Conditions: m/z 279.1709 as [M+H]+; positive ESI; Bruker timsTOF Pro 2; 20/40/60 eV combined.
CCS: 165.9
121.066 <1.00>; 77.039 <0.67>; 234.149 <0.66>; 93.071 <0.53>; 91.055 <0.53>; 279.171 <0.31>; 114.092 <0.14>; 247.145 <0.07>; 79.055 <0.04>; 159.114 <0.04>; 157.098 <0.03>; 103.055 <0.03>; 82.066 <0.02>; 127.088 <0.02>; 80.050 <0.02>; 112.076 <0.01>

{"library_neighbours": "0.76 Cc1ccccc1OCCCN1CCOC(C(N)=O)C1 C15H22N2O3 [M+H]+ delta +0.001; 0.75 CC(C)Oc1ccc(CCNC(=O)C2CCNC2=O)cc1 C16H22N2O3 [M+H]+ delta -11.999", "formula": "C15H22N2O3", "fragments": "234.149 C14H20NO2+; 121.066 C8H9O+; 93.071 C7H9+; 91.055 C7H7+; 77.039 C6H5+", "neutral_losses": "CH3NO (formamide (or NH3 + CO)) to 234.149", "rdbe": "6", "smiles": "OCc1ccc(CN2CCCC2(COC)C(N)=O)cc1"}
